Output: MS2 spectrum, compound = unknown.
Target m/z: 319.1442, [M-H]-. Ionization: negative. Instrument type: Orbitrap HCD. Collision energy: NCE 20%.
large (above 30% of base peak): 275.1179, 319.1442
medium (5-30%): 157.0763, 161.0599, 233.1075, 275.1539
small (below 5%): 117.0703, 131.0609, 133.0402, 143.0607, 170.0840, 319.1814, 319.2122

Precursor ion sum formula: C20H19N2O2-. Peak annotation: 275.1539 C19H19N2-; 275.1179 C18H15N2O-; 157.0763 C10H9N2-. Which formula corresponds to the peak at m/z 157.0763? C10H9N2-. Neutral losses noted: CO2 (carbon dioxide) to 275.1539. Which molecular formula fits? C20H20N2O2. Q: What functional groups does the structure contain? lactone; aniline nitrogen; benzene ring. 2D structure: Cc1ccc(C2Nc3ccccc3NC3=C2C(=O)OC(C)C3)cc1.
